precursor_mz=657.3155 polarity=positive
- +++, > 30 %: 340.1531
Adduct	[2M+Na]+
Formula	C18H23NO4
Instrument	Bruker timsTOF Pro 2
Collision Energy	40 eV
Ccs	243.0
